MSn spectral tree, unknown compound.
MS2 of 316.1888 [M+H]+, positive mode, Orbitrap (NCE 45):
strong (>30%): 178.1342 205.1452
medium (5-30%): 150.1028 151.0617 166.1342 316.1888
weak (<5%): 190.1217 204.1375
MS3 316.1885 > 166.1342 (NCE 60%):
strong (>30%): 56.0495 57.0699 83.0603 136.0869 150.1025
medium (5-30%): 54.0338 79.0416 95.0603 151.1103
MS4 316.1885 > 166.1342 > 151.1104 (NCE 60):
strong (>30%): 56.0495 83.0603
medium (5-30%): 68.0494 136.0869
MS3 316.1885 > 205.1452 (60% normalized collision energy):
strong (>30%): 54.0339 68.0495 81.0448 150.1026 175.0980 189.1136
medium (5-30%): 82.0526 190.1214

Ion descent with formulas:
C15H22N7O+ -(C6H6N4O)-> C9H16N3+ -(CH3)-> C8H13N3+
- Provide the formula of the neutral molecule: C15H21N7O
- Which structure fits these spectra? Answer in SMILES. CN(Cc1nnc2n1CCNC2=O)c1ccnc(C(C)(C)C)n1
